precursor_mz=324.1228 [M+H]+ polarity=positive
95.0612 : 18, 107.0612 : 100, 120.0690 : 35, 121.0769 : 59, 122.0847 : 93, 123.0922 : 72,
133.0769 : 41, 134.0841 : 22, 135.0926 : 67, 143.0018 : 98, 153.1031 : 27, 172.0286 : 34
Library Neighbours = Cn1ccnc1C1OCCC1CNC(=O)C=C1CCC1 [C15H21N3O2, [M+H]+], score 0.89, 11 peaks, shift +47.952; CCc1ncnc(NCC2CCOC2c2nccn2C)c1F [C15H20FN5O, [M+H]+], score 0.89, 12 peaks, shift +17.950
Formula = C14H18ClN5O2
Precursor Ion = C14H19ClN5O2+
Smiles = COc1ncc(Cl)c(NCC2CCOC2c2nccn2C)n1
Name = 5-chloro-2-methoxy-N-{[(2R,3S)-2-(1-methyl-1H-imidazol-2-yl)oxolan-3-yl]methyl}pyrimidin-4-amine
Instrument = Bruker timsTOF Pro 2
Collision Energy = 60 eV
Ccs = 168.7
